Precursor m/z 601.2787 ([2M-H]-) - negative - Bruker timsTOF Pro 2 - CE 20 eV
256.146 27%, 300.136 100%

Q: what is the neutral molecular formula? C16H19N3O3. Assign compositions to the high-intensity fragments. 300.136 C16H18N3O3-; 256.146 C15H18N3O-. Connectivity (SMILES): CC(C)Cn1cc(C(=O)Nc2ccccc2CC(=O)O)cn1.
